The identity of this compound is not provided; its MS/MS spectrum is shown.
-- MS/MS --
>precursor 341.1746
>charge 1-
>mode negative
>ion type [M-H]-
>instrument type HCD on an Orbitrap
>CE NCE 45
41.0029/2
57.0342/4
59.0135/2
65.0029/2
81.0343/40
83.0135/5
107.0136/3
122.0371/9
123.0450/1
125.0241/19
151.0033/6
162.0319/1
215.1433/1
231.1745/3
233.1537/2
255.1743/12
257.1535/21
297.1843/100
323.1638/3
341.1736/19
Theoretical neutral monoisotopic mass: 342.1831
Any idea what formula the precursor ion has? C21H25O4-
Exercise: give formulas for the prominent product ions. 297.1843 C20H25O2-, 151.0033 C7H3O4-, 125.0241 C6H5O3-, 122.0371 C7H6O2-, 81.0343 C5H5O-
Anyone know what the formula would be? C21H26O4
Predicted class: Carbonyl compounds
What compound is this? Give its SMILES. Oc1cc(O)cc(O)c1C(=O)CCCCCCCCc1ccccc1
Any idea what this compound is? 9-phenyl-1-(2,4,6-trihydroxyphenyl)nonan-1-one
Anyone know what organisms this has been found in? Knema austrosiamensis, Horsfieldia glabra
